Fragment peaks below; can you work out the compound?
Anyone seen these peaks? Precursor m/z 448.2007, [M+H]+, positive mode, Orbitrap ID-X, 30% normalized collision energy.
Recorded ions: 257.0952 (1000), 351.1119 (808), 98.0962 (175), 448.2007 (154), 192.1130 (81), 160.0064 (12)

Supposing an [M+H]+ ion, M works out to 448.2007 - 1.0073 = 447.1934 Da.
formula_candidates=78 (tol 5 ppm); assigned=C21H29N5O4S; error=-1.3 ppm; rdbe=10
Assigned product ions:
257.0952 C11H17N2O3S+, loss of C10H13N3O
192.1130 C10H14N3O+, loss of C11H16N2O3S
98.0962 C6H12N+, loss of C15H18N4O4S
Product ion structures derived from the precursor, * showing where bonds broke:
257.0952 *CC1CCN(S(=O)(=O)c2c(C)noc2C)CC1
192.1130 *Oc1ccc2nc(C(C)(C)C)cn2n1
98.0962 *CC1CCN(*)CC1
Compound: Cc1noc(C)c1S(=O)(=O)N1CCC(COc2ccc3nc(C(C)(C)C)cn3n2)CC1; Formula: C21H29N5O4S
